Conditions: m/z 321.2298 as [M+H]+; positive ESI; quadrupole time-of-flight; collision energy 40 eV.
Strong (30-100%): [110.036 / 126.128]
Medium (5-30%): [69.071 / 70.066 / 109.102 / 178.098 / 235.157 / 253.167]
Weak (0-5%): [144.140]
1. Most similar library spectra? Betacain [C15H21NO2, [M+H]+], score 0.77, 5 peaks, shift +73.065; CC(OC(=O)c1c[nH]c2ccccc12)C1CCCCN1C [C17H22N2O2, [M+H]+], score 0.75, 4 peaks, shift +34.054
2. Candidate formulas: C15H33N2O3P (-1.1 ppm), C17H28N4O2 (+4.1 ppm), C17H36OS2 (+5.5 ppm), C12H26F2N8 (-7.3 ppm); 12 CHNOPSFCl formulas within 10 ppm
3. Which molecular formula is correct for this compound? C17H28N4O2
4. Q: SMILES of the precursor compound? C1N(C(=O)Nc2cnn(C(C)C3CC3)c2)CC(C)(C)OC1(C)C
